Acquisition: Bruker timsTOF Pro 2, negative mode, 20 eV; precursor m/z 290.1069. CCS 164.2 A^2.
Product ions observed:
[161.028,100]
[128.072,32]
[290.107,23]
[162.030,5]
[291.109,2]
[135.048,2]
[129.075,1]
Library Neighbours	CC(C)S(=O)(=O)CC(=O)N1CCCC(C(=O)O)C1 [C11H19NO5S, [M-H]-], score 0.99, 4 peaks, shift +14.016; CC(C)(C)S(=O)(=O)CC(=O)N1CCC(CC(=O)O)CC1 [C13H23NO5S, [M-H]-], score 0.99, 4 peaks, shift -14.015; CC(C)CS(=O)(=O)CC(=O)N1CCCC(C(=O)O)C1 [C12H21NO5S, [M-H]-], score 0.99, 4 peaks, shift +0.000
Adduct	[M-H]-
Neutral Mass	291.1140
Formula	C12H21NO5S
Smiles	CC(C)CS(=O)(=O)CC(=O)N1CCC(C)(C(=O)O)C1
